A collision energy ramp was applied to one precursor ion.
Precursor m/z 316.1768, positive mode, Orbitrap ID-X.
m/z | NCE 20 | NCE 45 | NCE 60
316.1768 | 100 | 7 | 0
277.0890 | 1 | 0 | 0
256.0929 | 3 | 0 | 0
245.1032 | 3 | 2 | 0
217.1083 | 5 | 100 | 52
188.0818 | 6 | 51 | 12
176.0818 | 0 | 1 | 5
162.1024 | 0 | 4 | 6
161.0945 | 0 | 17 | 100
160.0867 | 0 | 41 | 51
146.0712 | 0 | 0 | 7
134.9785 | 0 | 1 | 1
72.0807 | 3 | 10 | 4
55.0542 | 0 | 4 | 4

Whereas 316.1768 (C16H22N5O2+) is the most intense fragment under gentle conditions, 161.0945 (C9H11N3+) prevails under harsh ones.
Adduct: [M+H]+
Fragments: 217.1083 C11H13N4O+; 188.0818 C10H10N3O+; 161.0945 C9H11N3+; 160.0867 C9H10N3+
Formula: C16H21N5O2
Smiles: Cc1nn(C)c2nc(C)cc(C(=O)N3CC(=O)NCC3(C)C)c12
